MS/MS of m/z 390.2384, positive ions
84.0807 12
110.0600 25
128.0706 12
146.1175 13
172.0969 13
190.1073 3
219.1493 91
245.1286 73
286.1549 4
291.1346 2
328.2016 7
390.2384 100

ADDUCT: [M+H]+
CANDIDATE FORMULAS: C11H29F2N9O4 (+0.2 ppm), C19H33F2N3OS (-0.3 ppm), C21H31N3O4 (-0.9 ppm), C22H32FN3S (+2.6 ppm), C14H28F5N7 (-3.9 ppm); 22 CHNOPSFCl formulas within 5 ppm
FORMULA: C21H31N3O4
SMILES: O=C(Nc1ccc(C(=O)N2CCCCCC2)cc1)N1CCC(OCCO)CC1
INSTRUMENT: Orbitrap ID-X
COLLISION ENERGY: NCE 20
